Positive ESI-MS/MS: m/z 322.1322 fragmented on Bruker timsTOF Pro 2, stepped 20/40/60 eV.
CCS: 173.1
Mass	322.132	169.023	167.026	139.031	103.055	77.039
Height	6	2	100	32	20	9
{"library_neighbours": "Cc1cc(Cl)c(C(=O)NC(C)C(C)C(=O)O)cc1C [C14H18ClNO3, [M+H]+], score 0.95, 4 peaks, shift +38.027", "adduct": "[M+H]+", "candidate_formulas": "C16H20ClN3O2 (+1.6 ppm), C22H15N3 (-5.2 ppm), C9H14F3N9O (-7.5 ppm), C17H23NOS2 (+8.8 ppm), C12H16ClN9 (+10.0 ppm); 45 CHNOPSFCl formulas within 10 ppm", "formula": "C16H20ClN3O2", "fragments": "167.026 C9H8ClO+; 139.031 C8H8Cl+; 103.055 C8H7+; 77.039 C6H5+", "smiles": "Cc1cc(C(=O)N2CCC3C(C2)NC(=O)N3C)c(C)cc1Cl"}
